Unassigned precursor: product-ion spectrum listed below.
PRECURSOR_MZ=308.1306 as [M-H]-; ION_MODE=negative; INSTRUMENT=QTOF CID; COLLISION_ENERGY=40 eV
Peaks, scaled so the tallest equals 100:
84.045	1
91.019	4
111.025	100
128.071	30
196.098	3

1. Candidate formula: C16H20FNO4
2. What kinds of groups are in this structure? carboxylic acid, amide, benzene ring, pyrrolidine, aryl fluoride
3. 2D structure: C1CC(C)(C(=O)O)CN1C(=O)CCCOc1ccc(F)cc1
